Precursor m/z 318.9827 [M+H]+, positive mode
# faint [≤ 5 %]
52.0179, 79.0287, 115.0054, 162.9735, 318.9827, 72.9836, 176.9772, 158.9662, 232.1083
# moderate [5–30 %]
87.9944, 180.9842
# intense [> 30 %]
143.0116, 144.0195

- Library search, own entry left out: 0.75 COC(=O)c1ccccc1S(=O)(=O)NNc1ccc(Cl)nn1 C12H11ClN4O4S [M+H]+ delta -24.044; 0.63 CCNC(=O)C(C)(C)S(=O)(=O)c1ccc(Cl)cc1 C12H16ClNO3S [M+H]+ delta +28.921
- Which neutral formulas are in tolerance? C8H13Cl2N2O3PS (-2.3 ppm), C10H8Cl2N4O2S (+2.9 ppm), C9H7F4O4PS (+4.9 ppm); 40 CHNOPSFCl formulas within 5 ppm
- What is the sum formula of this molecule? C10H8Cl2N4O2S
- Identify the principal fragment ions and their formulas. 143.0116 C4H4ClN4+, 79.0287 C4H3N2+
- Enter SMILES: O=S(=O)(NNc1ccc(Cl)nn1)c1ccc(Cl)cc1
- Instrument: Orbitrap ID-X
- CE: NCE 30
